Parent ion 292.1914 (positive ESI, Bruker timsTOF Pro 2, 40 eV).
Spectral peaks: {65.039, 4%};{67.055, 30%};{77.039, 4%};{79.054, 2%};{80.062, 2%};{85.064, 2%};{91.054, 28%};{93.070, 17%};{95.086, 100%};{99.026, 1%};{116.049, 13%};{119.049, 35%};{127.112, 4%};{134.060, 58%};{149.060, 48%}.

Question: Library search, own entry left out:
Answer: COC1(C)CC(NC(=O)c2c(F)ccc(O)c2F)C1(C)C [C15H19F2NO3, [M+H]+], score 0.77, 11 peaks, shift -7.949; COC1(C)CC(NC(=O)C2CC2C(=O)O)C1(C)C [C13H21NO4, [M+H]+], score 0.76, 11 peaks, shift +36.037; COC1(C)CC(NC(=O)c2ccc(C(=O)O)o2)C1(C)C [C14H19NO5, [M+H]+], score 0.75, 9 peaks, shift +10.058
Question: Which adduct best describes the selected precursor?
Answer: [M+H]+
Question: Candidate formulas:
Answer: C14H26FNO4 (-1.6 ppm), C17H25NO3 (+2.3 ppm), C15H27F2NS (+3.1 ppm), C15H22FN5 (-6.2 ppm); 9 CHNOPSFCl formulas within 10 ppm
Question: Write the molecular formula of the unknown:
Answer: C17H25NO3
Question: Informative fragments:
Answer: 91.054 = benzyl/tropylium; 77.039 = phenyl
Question: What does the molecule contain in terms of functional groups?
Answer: amide; methoxy; benzene ring
Question: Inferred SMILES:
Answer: c1(COC)ccccc1C(=O)NC1CC(C)(OC)C1(C)C
Question: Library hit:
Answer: N-(3-methoxy-2,2,3-trimethylcyclobutyl)-2-(methoxymethyl)benzamide
